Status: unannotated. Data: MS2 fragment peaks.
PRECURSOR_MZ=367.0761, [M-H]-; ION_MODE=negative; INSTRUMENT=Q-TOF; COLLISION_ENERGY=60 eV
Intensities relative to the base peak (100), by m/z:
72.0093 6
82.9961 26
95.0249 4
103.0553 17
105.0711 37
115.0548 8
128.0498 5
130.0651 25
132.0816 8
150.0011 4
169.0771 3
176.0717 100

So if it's [M-H]-, the molecule itself is 367.0761 + 1.0073 = 368.0834 Da.
Mass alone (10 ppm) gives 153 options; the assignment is C19H16N2O4S, error +0.8 ppm, RDBE 13.
Observed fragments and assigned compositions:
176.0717 C10H10NO2-, loss of C9H5NO2S
130.0651 C9H8N-, loss of C10H7NO4S
105.0711 C8H9-, loss of C11H6N2O4S
103.0553 C8H7-, loss of C11H8N2O4S
82.9961 C4H3S-, loss of C15H12N2O4
Putative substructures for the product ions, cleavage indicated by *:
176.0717 *N1Cc2ccccc2CC1C(=O)O
130.0651 *C1Cc2ccccc2CN1*
105.0711 *Cc1ccccc1C*
103.0553 *Cc1ccccc1C*
Here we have 2-{2-[2-(thiophen-2-yl)-1,3-oxazol-4-yl]acetyl}-1,2,3,4-tetrahydroisoquinoline-3-carboxylic acid, C19H16N2O4S, whose SMILES is O=C(O)C1Cc2ccccc2CN1C(=O)Cc1coc(-c2cccs2)n1.
Other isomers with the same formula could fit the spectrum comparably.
